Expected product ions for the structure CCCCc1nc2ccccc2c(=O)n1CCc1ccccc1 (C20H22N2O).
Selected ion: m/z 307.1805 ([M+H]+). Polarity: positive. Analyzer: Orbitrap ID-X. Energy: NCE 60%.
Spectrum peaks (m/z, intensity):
79.0541 14 C6H7+
95.0490 4
103.0542 10 C8H7+
105.0698 100 C8H9+
120.0444 3
160.0631 11 C9H8N2O+
161.0711 3 C9H9N2O+
203.1180 53 C12H15N2O+
